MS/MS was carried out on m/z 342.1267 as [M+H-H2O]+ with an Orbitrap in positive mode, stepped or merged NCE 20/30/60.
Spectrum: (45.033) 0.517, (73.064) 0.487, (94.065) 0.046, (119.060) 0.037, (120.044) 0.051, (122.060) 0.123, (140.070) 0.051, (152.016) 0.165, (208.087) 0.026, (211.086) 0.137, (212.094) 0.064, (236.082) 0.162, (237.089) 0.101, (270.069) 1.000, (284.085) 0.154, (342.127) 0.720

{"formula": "C18H21N3O3S", "fragments": "284.085 C15H14N3OS+, 270.069 C14H12N3OS+, 152.016 C7H6NOS+, 122.060 C7H8NO+, 120.044 C7H6NO+, 94.065 C6H8N+, 73.064 C4H9O+, 45.033 C2H5O+", "name": "Rabeprazole", "smiles": "COCCCOc1ccnc(C[S+]([O-])c2nc3ccccc3[nH]2)c1C"}
